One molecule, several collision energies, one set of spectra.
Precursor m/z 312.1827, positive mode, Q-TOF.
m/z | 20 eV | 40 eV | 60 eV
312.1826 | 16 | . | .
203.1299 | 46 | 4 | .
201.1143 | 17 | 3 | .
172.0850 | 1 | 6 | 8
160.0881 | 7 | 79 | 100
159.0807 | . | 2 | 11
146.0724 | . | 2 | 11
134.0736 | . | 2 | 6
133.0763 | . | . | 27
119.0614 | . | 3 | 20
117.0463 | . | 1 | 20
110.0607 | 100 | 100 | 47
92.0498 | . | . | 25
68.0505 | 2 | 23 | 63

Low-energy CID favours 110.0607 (C6H8NO+), whereas high-energy CID favours 160.0881 (C9H10N3+).
{"adduct": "[M+H]+", "fragments": "203.1299 C11H15N4+; 201.1143 C11H13N4+; 160.0881 C9H10N3+; 146.0724 C8H8N3+; 133.0763 C8H9N2+; 119.0614 C7H7N2+; 117.0463 C7H5N2+; 110.0607 C6H8NO+", "formula": "C17H21N5O", "smiles": "Cc1ccc(C#N)c(N2CCN(Cc3c(C)noc3C)CC2)n1"}
